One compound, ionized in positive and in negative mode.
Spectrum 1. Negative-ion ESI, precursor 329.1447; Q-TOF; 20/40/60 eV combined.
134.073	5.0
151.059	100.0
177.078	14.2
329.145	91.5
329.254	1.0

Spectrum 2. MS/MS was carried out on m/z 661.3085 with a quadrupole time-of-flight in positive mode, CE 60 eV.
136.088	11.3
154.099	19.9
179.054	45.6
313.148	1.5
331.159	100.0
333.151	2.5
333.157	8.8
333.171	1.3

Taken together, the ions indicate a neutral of 330.1520 from 329.1447 as [M-H]-, 330.1506 from 661.3085 as [2M+H]+.
1. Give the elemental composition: C17H22N4OS
2. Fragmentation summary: from the [2M+H]+ precursor, 331.159 C17H23N4OS+; 179.054 C10H11OS+; 136.088 C7H10N3+
3. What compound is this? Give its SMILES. Cc1nnc2n1CC(NC(=O)c1cc3c(s1)CCCCC3)CC2
